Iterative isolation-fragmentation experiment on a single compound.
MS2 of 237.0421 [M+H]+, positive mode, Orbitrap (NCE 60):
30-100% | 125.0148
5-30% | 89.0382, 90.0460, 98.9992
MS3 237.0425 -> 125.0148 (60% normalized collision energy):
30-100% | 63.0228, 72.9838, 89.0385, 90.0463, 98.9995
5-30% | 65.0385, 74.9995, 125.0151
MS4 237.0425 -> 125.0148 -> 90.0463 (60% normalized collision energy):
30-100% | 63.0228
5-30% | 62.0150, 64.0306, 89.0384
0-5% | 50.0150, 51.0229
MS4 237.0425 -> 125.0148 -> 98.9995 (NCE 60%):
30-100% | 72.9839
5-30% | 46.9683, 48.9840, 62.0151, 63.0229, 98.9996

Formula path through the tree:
C11H10ClN2O2+ -(C4H4N2O2)-> C7H6Cl+ -(Cl)-> C7H6+
C11H10ClN2O2+ -(C4H4N2O2)-> C7H6Cl+ -(C2H2)-> C5H4Cl+
Q: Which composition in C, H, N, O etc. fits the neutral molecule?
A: C11H9ClN2O2
Q: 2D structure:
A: C(=O)(O)c1cnn(Cc2cccc(Cl)c2)c1
